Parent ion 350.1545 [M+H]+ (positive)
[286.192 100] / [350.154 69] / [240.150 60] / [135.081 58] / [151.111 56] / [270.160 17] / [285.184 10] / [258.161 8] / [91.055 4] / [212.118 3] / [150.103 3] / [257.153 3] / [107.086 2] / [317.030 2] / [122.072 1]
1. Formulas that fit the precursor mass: C13H22F2N5O2P (-2.0 ppm), C11H22F3N3O6 (+3.3 ppm), C17H23N3O3S (+3.5 ppm), C11H23ClF3N5O2 (-5.8 ppm), C14H24F5NOS (-7.6 ppm); 58 CHNOPSFCl formulas within 10 ppm
2. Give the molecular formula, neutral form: C17H23N3O3S
3. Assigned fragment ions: 135.081 C9H11O+; 91.055 C7H7+
4. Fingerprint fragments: 91.055 = benzyl/tropylium
5. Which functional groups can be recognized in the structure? sulfone; benzene ring
6. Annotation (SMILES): CCOc1ccccc1CS(=O)(=O)Cc1nnc(C2CCC2)n1C
7. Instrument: Bruker timsTOF Pro 2
8. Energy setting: 20 eV
9. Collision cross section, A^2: 181.9
